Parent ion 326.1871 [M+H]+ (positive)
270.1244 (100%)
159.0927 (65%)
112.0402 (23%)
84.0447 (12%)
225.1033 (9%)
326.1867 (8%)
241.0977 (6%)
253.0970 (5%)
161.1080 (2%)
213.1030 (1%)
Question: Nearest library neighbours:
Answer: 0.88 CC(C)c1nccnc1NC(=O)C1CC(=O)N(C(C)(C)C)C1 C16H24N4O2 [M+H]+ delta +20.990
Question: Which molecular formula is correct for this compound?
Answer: C19H23N3O2
Question: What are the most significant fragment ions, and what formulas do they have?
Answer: 270.1244 C15H16N3O2+; 241.0977 C14H13N2O2+; 225.1033 C14H13N2O+; 159.0927 C10H11N2+; 84.0447 C4H6NO+
Question: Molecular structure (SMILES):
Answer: CC(C)(C)N1CC(c2nc(-c3ccc4c(c3)CCC4)no2)CC1=O
Question: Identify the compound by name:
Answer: 1-tert-butyl-4-[3-(2,3-dihydro-1H-inden-5-yl)-1,2,4-oxadiazol-5-yl]pyrrolidin-2-one
Question: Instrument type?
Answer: Bruker timsTOF Pro 2
Question: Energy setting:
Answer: 20 eV
Question: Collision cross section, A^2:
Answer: 188.3
